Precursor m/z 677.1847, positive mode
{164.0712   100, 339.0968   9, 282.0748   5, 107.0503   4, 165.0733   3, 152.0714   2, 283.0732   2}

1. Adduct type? [2M+H]+
2. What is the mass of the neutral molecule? 338.0878
3. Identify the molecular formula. C16H13F3N2O3
4. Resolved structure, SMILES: NC(=O)COc1cccc(CNC(=O)c2cc(F)c(F)c(F)c2)c1
5. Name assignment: N-{[3-(carbamoylmethoxy)phenyl]methyl}-3,4,5-trifluorobenzamide
6. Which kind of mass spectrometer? Bruker timsTOF Pro 2
7. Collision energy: 40 eV
8. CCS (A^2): 235.0
